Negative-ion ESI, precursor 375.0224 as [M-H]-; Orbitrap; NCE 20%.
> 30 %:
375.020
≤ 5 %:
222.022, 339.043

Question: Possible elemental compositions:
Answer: C17H11Cl2FN4O (+0.7 ppm), C16H11ClFN4O2P (+1.2 ppm), C16H13F4O2PS (-3.5 ppm); 103 CHNOPSFCl formulas within 5 ppm
Question: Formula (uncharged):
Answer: C17H11Cl2FN4O
Question: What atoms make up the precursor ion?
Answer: C17H10Cl2FN4O-
Question: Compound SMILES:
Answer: O=C(Nc1ccccc1Cl)c1ccc(Nc2nc(Cl)ncc2F)cc1
